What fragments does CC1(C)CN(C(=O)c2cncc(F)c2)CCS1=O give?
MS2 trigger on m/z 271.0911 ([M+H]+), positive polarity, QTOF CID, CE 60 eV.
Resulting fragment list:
# INTERMEDIATE, 5-30%
76.0187 [C5H2N+], 78.0347, 110.0410, 124.0202 [C6H3FNO+], 124.0566, 126.0354 [C6H5FNO+], 153.0467 [C7H6FN2O+], 179.0619 [C9H8FN2O+]
# DOMINANT, 30-100%
96.0252 [C5H3FN+], 97.0329, 98.0408 [C5H5FN+], 111.0488
